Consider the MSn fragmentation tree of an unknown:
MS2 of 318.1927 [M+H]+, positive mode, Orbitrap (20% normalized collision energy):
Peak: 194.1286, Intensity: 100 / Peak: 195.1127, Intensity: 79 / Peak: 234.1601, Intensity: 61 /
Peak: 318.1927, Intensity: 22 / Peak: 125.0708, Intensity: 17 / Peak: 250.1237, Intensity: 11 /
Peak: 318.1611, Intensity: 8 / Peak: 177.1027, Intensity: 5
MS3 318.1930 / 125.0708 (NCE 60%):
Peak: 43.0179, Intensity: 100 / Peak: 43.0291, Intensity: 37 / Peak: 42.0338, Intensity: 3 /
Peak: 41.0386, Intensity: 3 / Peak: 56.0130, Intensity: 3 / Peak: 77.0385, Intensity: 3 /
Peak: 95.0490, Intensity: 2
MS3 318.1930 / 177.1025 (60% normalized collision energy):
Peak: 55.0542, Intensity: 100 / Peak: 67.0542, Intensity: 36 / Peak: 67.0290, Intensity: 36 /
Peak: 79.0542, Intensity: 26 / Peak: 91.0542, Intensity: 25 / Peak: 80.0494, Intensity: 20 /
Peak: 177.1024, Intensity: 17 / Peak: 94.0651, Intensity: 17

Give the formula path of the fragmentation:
C16H24N5O2+, minus C10H15N3O gives C6H9N2O+
C16H24N5O2+, minus C6H11N3O gives C10H13N2O+
1. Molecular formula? C16H23N5O2
2. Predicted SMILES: Cc1nc(C(C)(C)NC(=O)c2cc(C3CCCCC3)[nH]n2)no1
